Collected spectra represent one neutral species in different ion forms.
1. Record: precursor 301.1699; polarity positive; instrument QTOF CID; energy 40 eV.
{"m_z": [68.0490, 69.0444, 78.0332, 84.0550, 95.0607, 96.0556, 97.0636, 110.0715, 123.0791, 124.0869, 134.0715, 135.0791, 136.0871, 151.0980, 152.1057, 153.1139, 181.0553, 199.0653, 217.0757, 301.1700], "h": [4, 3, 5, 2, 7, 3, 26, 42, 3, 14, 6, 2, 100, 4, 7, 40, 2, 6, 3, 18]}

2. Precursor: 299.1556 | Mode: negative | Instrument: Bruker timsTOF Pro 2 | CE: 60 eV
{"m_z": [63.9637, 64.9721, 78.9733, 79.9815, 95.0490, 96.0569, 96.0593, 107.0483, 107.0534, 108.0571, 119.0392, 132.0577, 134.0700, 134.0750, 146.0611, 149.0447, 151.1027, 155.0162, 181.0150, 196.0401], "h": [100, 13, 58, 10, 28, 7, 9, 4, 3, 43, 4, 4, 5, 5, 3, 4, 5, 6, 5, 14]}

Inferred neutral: 300.1626 from 301.1699 as [M+H]+, 300.1629 from 299.1556 as [M-H]-
Question: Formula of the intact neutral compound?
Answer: C13H24N4O2S
Question: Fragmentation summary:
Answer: from the [M+H]+ precursor, 153.1139 C7H13N4+, 136.0871 C7H10N3+, 124.0869 C6H10N3+, 110.0715 C5H8N3+, 95.0607 C5H7N2+
Question: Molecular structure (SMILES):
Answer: CCC(CC)CS(=O)(=O)NC1CCc2nnc(C)n2C1
